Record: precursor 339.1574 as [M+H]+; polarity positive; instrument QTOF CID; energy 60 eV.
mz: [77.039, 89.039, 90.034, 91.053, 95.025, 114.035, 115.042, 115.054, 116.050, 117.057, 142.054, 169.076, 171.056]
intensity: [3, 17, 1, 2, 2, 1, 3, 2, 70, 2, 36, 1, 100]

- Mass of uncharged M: 338.1491
- MolecularFormula: C17H18N6O2
- Any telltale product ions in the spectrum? 77.039 = phenyl
- Annotation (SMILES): COC1CC(c2ncn[nH]2)N(C(=O)c2ccn(-c3ccccc3)n2)C1
